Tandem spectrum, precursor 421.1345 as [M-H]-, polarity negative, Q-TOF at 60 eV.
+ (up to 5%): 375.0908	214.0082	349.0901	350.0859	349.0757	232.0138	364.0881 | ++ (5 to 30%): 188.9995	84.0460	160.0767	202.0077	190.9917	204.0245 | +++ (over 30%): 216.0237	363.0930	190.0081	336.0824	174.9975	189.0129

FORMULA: C22H22N4O3S
SMILES: O=C(Nc1ccc2nc(N3CCOCC3)sc2c1)c1cccc(N2CCCC2=O)c1
